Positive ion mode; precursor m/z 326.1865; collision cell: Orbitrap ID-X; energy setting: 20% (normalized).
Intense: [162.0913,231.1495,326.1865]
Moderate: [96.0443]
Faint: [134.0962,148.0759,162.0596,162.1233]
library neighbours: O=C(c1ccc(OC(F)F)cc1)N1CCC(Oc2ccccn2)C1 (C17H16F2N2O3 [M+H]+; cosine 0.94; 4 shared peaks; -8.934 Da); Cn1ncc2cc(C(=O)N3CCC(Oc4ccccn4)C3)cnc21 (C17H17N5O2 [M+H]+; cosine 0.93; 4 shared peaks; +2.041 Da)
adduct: [M+H]+
neutral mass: 325.1790
candidate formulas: C19H23N3O2 (+0.6 ppm), C16H27ClF3N (+2.5 ppm), C14H23F4N3O (+4.6 ppm); 13 CHNOPSFCl formulas within 5 ppm
formula: C19H23N3O2
precursor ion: C19H24N3O2+
fragments: 231.1495 C14H19N2O+; 162.0913 C10H12NO+; 96.0443 C5H6NO+
smiles: Cc1nc(C(C)C)ccc1C(=O)N1CCC(Oc2ccccn2)C1
